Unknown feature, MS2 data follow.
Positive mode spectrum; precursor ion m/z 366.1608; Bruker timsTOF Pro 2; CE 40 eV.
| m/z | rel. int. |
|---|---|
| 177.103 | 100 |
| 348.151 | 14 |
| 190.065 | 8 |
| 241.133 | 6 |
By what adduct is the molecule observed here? [M+H]+
Neutral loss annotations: H2O (water) to 348.151
Elemental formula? C16H23N5O3S
Elucidated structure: CS(=O)(=O)CCn1ccc(NC(=O)c2cc(C3CCCCC3)n[nH]2)n1
